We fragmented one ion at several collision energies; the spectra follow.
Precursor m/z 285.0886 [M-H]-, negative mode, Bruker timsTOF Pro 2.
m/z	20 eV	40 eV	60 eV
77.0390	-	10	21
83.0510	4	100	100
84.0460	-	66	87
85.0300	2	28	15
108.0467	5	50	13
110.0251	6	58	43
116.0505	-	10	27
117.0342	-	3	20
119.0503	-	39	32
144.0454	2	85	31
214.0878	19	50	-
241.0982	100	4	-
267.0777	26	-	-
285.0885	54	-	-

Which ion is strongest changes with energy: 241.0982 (C14H13N2O2-) at the low end, 83.0510 (C5H7O-) at the high end.
- Main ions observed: 267.0777 C15H11N2O3-, 241.0982 C14H13N2O2-, 214.0878 C13H12NO2-, 144.0454 C9H6NO-, 116.0505 C8H6N-, 110.0251 C5H4NO2-, 108.0467 C6H6NO-, 85.0300 C4H5O2-
- Assigned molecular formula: C15H14N2O4
- Best-matching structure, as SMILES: C(=O)(NCc1coc(-c2ccccc2)n1)C1CC1C(=O)O
